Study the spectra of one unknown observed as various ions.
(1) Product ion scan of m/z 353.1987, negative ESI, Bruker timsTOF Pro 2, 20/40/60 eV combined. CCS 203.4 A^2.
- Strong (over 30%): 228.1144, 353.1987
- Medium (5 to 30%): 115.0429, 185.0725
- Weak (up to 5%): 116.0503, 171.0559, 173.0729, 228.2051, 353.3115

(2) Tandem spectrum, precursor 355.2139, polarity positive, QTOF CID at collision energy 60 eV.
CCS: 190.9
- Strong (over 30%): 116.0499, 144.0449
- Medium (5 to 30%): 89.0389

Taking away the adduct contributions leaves 354.2060 from 353.1987 as [M-H]-; 354.2066 from 355.2139 as [M+H]+.
1. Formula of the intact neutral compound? C20H26N4O2
2. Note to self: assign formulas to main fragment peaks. from the [M-H]- precursor, 228.1144 C13H14N3O-, 185.0725 C11H9N2O-, 116.0503 C8H6N-, 115.0429 C8H5N-
3. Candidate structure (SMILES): O=C(c1ccc2[nH]ccc2c1)N1CCN(C(=O)NC2CCCCC2)CC1
4. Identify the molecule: N-cyclohexyl-4-(1H-indole-5-carbonyl)piperazine-1-carboxamide
